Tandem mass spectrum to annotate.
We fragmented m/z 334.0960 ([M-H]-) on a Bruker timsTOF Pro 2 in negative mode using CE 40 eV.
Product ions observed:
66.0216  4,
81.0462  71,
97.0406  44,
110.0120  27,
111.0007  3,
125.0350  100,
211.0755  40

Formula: C16H18ClN3O3
Smiles: CC(C)C(NC(=O)c1cc(C(=O)O)nn1C)c1ccc(Cl)cc1
